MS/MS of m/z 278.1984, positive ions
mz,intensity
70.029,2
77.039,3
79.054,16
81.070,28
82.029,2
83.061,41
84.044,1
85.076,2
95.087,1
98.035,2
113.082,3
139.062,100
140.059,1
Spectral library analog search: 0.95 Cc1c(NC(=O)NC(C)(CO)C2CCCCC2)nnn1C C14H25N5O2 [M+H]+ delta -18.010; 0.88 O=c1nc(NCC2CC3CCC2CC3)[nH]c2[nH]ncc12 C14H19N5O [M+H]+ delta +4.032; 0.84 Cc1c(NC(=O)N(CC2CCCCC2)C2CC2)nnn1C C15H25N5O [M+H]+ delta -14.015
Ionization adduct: [M+H]+
Neutral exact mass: 277.1903
Candidate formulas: C12H28N3O2P (-2.9 ppm), C14H23N5O (+3.1 ppm), C14H31NS2 (+4.8 ppm); 7 CHNOPSFCl formulas within 10 ppm
Chemical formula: C14H23N5O
What's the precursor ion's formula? C14H24N5O+
Annotate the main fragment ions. 139.062 C5H7N4O+; 113.082 C4H9N4+; 83.061 C4H7N2+; 81.070 C6H9+; 79.054 C6H7+
Can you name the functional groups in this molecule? urea
Molecular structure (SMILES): Cc1c(NC(=O)NC2CC2C2CCCCC2)nnn1C
Q: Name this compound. 3-(2-cyclohexylcyclopropyl)-1-(1,5-dimethyl-1H-1,2,3-triazol-4-yl)urea
Instrument: Bruker timsTOF Pro 2
Energy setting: 60 eV
